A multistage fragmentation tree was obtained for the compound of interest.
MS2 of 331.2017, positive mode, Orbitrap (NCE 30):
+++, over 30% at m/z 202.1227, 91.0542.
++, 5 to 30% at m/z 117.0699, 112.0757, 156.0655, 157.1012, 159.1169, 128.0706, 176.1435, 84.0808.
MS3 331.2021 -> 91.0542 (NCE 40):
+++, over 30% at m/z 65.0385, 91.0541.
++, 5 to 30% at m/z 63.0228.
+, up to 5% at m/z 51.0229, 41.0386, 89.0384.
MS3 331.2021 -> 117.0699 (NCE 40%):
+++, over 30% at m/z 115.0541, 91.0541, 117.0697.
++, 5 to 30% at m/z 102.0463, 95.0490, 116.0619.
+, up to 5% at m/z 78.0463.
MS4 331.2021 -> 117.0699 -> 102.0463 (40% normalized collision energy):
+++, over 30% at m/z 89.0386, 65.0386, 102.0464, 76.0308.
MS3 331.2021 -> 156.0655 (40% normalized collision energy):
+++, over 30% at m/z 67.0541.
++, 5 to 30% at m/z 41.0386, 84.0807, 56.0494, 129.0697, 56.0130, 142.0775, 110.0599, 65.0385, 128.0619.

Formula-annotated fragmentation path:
C19H27N2O3+ -(C12H20N2O3)-> C7H7+
C19H27N2O3+ -(C10H18N2O3)-> C9H9+ -(CH3)-> C8H6+
C19H27N2O3+ -(C12H17N)-> C7H10NO3+
Ion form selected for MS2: [M+H]+. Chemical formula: C19H26N2O3. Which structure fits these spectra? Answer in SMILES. O=C(O)C1CCN(C(=O)N2CCC(Cc3ccccc3)CC2)CC1.
